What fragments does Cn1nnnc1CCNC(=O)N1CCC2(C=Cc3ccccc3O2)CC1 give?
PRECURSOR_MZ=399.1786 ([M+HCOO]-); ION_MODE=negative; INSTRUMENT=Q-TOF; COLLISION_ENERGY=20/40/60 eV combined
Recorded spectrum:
strong (>30%): 353.1729 [C18H21N6O2-] 200.1077 [C13H14NO-]
medium (5-30%): 171.0812 [C12H11O-] 97.0516 [C3H5N4-]
weak (<5%): 121.0664 [C8H9O-] 198.0914 [C13H12NO-] 94.0657 [C6H8N-]
